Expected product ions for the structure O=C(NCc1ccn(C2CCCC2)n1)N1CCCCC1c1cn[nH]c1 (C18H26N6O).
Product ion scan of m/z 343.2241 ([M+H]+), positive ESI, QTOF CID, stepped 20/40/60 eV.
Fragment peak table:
strong (>30%): 81.0451 149.1082 166.1346
medium (5-30%): 107.0607 135.0931 152.1188 178.0980 192.1138 343.2240
weak (<5%): 80.0501 84.0808 133.0772
